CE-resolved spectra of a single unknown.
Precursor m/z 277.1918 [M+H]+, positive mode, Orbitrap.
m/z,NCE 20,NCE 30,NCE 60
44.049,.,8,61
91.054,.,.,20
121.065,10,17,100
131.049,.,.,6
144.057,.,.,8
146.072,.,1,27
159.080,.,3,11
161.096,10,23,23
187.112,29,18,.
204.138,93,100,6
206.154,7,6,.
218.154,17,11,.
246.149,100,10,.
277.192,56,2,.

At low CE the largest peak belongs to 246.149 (C15H20NO2+); by high CE, 121.065 (C8H9O+) is largest.
fragments: 246.149 C15H20NO2+, 218.154 C14H20NO+, 204.138 C13H18NO+, 187.112 C13H15O+, 161.096 C11H13O+, 159.080 C11H11O+, 146.072 C10H10O+, 121.065 C8H9O+
formula: C16H24N2O2
smiles: COc1ccc(C2C(CNC(C)=O)CCCN2C)cc1
